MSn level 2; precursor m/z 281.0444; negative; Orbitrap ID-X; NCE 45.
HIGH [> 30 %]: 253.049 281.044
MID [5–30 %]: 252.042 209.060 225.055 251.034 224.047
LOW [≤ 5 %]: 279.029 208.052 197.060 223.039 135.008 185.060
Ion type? [M-H]-
Which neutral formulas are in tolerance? C10H11N4O4P (-0.4 ppm), C8H15Cl2F3N2O (+1.1 ppm), C7H15ClF3N2O2P (+1.8 ppm), C16H10O5 (-4.1 ppm); 28 CHNOPSFCl formulas within 5 ppm
Q: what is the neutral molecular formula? C16H10O5
Which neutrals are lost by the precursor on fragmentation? CO (carbon monoxide) to 253.049
NP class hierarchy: Shikimates and Phenylpropanoids; Isoflavonoids
SMILES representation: c1(=O)c(-c2ccc3c(c2)OCO3)coc2cc(O)ccc12
Give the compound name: Pseudobaptigenin
Most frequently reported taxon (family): Fabaceae
